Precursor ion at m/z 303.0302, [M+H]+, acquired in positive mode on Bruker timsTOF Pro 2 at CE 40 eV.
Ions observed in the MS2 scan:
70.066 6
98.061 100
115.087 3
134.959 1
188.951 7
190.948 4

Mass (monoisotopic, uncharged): 302.0225. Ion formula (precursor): C12H13Cl2N2O3+. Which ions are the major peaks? 188.951 C7H3Cl2O2+, 115.087 C5H11N2O+, 98.061 C5H8NO+, 70.066 C4H8N+. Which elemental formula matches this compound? C12H12Cl2N2O3. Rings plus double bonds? 7. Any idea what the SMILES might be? CN1CC(NC(=O)c2cc(Cl)cc(Cl)c2O)CC1=O.
